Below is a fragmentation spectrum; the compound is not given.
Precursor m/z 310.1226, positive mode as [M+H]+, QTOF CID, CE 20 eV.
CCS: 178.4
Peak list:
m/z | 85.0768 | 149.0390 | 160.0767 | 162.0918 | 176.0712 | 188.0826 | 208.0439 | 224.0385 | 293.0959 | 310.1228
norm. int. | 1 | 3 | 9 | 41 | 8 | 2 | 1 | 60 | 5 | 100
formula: C14H19N3O3S
groups: lactam; primary amine; sulfonamide; benzene ring; pyrrolidine
smiles: NC1CCN(S(=O)(=O)c2ccc(N3CCCC3=O)cc2)C1
name: 1-{4-[(3-aminopyrrolidin-1-yl)sulfonyl]phenyl}pyrrolidin-2-one
